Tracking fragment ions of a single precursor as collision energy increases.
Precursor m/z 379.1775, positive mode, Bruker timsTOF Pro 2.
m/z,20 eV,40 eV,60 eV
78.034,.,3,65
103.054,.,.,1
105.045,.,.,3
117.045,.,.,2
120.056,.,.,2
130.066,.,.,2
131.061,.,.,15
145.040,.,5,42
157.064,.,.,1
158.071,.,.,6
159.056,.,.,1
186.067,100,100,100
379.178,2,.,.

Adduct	[M+H]+
Fragments	186.067 C10H8N3O+, 78.034 C5H4N+
Formula	C21H22N4O3
Smiles	CCOC(=O)C(Cc1ccccc1)NC(=O)c1cnn(-c2ccccn2)c1C
